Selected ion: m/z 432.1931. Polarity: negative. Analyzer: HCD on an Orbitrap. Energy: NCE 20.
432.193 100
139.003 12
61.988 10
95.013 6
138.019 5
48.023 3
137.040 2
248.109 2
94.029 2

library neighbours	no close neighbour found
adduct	[M-H]-
neutral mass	433.2002
formula	C25H27N3O4
fragments	95.013 C5H3O2-
rdbe	14
smiles	N1C(=O)NC2(CCC(C(=O)NCc3ccc(-c4ccc5c(c4)CC(C)O5)cc3)CC2)C1=O
